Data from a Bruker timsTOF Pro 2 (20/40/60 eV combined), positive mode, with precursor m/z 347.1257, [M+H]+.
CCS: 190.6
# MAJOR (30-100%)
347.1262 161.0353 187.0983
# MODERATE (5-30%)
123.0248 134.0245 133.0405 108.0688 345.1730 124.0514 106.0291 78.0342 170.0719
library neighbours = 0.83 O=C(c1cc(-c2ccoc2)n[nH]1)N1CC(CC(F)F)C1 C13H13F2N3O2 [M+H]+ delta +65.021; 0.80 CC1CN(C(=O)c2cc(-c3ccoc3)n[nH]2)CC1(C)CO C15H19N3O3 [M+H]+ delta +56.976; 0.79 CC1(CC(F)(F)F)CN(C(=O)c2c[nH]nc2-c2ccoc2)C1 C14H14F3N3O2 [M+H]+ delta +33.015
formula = C18H14N6O2
smiles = O=C(Nc1ccc(Nc2ncccn2)cc1)c1cn[nH]c1-c1ccco1
